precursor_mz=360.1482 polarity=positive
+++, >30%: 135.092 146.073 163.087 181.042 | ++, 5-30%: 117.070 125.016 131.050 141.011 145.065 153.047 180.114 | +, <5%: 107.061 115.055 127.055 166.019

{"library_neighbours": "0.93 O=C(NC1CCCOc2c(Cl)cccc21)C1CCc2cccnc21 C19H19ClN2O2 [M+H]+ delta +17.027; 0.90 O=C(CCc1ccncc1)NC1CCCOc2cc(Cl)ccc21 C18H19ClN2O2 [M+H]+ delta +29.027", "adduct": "[M+H]+", "candidate_formulas": "C19H22ClN3O2 (+2.4 ppm), C18H27Cl2NO2 (-2.7 ppm), C25H17N3 (-3.7 ppm), C15H20F3N5S (+4.9 ppm); 69 CHNOPSFCl formulas within 10 ppm", "formula": "C19H22ClN3O2", "fragments": "181.042 C10H10ClO+; 163.087 C9H11N2O+; 135.092 C8H11N2+", "diagnostic_ions": "125.016 = chlorobenzyl", "smiles": "O=C(Cc1n[nH]c2c1CCCC2)NC1CCCOc2c(Cl)cccc21", "instrument": "Bruker timsTOF Pro 2", "collision_energy": "40 eV", "ccs": "193.1"}
